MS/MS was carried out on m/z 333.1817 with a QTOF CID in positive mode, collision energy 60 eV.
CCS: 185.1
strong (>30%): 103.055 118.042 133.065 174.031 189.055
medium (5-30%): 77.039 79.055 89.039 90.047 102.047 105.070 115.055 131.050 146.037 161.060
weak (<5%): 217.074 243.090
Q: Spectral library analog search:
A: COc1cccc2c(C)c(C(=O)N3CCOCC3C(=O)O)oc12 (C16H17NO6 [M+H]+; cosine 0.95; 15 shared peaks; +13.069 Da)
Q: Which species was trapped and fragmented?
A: [M+H]+
Q: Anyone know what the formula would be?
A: C18H24N2O4
Q: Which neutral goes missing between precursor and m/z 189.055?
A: C7H16N2O
Q: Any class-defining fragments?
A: 77.039 = phenyl
Q: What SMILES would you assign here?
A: COc1cccc2c(C)c(C(=O)N3CCN(CC(C)O)CC3)oc12
